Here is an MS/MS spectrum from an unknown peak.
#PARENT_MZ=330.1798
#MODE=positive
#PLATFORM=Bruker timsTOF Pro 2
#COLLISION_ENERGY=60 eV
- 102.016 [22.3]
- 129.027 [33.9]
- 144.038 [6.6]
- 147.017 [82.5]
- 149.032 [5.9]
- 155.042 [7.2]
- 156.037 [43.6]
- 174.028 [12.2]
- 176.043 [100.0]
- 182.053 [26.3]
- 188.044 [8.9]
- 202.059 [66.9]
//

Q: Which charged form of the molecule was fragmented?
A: [M+H]+
Q: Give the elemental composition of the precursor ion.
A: C16H23F3N3O+
Q: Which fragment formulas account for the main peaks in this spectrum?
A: 202.059 C8H7F3N3+; 188.044 C7H5F3N3+; 176.043 C6H5F3N3+; 174.028 C6H3F3N3+; 156.037 C6H4F2N3+; 149.032 C5H4F3N2+; 147.017 C5H2F3N2+
Q: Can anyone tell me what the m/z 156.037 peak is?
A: C6H4F2N3+
Q: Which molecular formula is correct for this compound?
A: C16H22F3N3O
Q: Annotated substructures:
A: piperidine, pyrimidine, trifluoromethyl
Q: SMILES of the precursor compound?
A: FC(F)(F)c1ccnc(N2CCC(OCC3CCCC3)CC2)n1
